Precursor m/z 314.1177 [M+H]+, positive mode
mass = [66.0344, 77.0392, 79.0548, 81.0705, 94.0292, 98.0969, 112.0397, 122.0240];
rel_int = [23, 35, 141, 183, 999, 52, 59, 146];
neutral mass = 313.1096
formula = C13H19N3O4S
smiles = CS(=O)(=O)NC1CCCC1CNC(=O)c1ncccc1O
instrument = Bruker timsTOF Pro 2
collision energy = 60 eV
ccs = 165.9
